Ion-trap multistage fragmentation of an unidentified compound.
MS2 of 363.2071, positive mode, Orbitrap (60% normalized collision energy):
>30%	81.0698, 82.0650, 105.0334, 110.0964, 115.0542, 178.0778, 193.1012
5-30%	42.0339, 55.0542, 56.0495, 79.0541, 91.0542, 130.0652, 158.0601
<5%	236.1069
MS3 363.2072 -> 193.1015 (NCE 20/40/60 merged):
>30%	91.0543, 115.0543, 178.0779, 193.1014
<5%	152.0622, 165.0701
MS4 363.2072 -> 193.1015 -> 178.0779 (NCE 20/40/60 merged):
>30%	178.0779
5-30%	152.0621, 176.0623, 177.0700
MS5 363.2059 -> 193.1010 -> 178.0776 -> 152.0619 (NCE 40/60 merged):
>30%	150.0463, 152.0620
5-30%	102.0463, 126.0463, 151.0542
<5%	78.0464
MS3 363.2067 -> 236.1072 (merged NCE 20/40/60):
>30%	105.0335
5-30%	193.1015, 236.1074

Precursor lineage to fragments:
C23H27N2O2+ -(C8H14N2O2)-> C15H13+ -(CH3)-> C14H10+ -(C2H2)-> C12H8+
C23H27N2O2+ -(C7H13NO)-> C16H14NO+
1. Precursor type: [M+H]+
2. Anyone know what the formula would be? C23H26N2O2
3. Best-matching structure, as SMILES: O=C(OC1CN2CCC1CC2)N1CCc2ccccc2C1c1ccccc1
4. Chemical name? Solifenacin
